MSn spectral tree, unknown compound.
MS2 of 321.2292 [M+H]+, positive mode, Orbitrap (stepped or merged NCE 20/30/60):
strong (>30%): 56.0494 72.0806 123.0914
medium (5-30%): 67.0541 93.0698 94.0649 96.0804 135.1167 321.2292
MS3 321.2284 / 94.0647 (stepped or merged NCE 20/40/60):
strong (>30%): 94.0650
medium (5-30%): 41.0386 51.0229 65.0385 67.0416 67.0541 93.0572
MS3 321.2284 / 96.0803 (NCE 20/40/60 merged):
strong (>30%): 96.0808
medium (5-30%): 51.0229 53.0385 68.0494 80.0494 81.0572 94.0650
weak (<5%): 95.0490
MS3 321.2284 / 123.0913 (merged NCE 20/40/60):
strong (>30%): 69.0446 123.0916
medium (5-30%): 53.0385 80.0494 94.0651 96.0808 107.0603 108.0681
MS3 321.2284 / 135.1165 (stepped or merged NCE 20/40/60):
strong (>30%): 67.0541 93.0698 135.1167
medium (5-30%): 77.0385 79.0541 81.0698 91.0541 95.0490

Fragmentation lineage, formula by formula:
C17H29N4O2+, minus C11H21N3O2 gives C6H8N+
C17H29N4O2+, minus C11H19N3O2 gives C6H10N+
C17H29N4O2+, minus C7H14N4O2 gives C10H15+
formula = C17H28N4O2
smiles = C1CCCC(CCCC(=O)N2CC(n3cc(C(C)O)nn3)C2)C1
